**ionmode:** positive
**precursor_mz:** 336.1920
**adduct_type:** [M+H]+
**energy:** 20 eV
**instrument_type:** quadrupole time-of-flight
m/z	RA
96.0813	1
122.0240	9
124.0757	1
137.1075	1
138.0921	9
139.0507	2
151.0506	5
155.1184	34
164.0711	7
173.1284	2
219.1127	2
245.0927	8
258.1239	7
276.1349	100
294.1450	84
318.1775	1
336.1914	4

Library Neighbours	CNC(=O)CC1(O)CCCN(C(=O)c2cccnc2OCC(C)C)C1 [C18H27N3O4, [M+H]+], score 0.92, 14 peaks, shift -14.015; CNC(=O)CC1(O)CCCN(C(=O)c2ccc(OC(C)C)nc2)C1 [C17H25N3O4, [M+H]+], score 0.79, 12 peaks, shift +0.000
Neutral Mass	335.1845
Formula	C17H25N3O4
Fragments	294.1450 C14H20N3O4+, 276.1349 C14H18N3O3+, 258.1239 C14H16N3O2+, 245.0927 C13H13N2O3+, 164.0711 C9H10NO2+, 155.1184 C8H15N2O+, 138.0921 C8H12NO+, 122.0240 C6H4NO2+
Smiles	C(C(=O)NC)C1(O)CCCN(C(=O)c2cccnc2OC(C)C)C1
